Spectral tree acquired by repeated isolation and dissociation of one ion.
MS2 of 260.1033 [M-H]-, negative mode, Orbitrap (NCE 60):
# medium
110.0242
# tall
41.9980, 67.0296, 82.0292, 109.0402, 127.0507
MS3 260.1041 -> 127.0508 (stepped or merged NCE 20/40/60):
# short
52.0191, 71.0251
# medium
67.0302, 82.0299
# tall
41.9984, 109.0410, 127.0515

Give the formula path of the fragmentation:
C13H14N3O3- -(C8H7NO)-> C5H7N2O2-
Provide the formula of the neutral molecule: C13H15N3O3. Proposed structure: O=C1CCC(NC(=O)CCc2cccnc2)C(=O)N1.
